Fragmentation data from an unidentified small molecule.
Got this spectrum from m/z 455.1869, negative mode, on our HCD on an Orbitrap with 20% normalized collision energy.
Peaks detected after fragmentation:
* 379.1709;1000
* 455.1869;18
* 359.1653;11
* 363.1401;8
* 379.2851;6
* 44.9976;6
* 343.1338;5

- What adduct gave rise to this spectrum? [M+HCOO]-
- What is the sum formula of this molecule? C22H28F2O5
- Functional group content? ketone, alcohol, steroid-type tetracycle
- Top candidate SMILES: C12CC(C)C(O)(C(=O)CO)C1(C)CC(O)C1(F)C2CC(F)C2=CC(=O)C=CC21C
